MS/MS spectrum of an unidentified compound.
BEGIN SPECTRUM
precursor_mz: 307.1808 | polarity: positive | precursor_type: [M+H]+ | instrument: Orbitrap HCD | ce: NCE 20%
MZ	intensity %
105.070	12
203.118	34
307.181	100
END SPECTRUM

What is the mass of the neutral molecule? 306.1732. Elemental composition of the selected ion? C20H23N2O+. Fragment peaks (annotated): 203.118 C12H15N2O+, 105.070 C8H9+. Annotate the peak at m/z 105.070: C8H9+. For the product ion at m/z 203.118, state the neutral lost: C8H8. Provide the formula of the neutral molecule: C20H22N2O. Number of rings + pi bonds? 11. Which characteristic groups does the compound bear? benzene ring, pyrimidine. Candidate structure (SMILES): CCCCc1nc2ccccc2c(=O)n1CCc1ccccc1.
